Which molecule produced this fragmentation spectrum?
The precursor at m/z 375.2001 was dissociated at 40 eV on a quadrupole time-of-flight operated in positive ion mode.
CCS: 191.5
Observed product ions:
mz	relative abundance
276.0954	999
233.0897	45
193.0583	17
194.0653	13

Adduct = [M+H]+
Formula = C20H24F2N4O
Smiles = C(C)N(CC1CC1)C(=O)NC1CCc2nc(-c3ccc(F)cc3F)cn2C1
